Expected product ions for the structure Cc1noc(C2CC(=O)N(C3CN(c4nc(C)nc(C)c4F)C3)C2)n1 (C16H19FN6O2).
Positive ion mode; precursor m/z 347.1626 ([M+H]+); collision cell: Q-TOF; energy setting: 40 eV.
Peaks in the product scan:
347.163:3[C16H20FN6O2+] 263.131:2[C13H16FN4O+] 245.120:5[C13H14FN4+] 180.094:63[C9H11FN3+] 160.088:6 154.078:100[C7H9FN3+] 151.051:3[C7H7N2O2+] 142.078:3[C6H9FN3+] 139.067:4[C7H8FN2+] 125.051:6[C6H6FN2+] 122.060:9[C7H8NO+] 119.061:3[C7H7N2+] 113.052:6[C5H6FN2+] 112.056:2 98.040:3 94.065:2[C6H8N+]
CCS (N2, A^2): 185.5
